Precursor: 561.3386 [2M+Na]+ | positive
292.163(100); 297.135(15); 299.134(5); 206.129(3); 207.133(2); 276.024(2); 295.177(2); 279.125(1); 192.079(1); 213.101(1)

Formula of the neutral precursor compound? C13H23N3O3. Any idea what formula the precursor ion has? C26H46N6NaO6+. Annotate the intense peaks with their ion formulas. 292.163 C13H23N3NaO3+. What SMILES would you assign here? CC(C)OC(=O)N1CCC(NC(=O)NC2CC2)CC1. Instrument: Bruker timsTOF Pro 2. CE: 40 eV. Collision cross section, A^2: 234.1.
